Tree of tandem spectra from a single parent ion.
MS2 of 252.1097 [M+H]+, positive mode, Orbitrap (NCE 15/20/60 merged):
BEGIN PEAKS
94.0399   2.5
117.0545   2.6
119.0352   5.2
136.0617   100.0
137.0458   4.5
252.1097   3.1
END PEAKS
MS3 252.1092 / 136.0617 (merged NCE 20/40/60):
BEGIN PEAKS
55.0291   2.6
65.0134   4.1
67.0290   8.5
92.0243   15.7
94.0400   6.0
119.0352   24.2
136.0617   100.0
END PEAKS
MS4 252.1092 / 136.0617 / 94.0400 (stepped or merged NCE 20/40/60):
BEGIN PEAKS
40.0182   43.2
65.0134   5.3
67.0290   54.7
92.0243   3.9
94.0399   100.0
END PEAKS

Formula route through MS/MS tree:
C10H14N5O3+, minus C5H8O3 gives C5H6N5+, minus CH2N2 gives C4H4N3+
1. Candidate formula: C10H13N5O3
2. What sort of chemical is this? Purine nucleosides / Purine 2-deoxyribonucleosides
3. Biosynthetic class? Carbohydrates; Nucleosides
4. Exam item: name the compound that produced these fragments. 2'-deoxyadenosine
5. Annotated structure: Nc1ncnc2c1ncn2C1CC(O)C(CO)O1
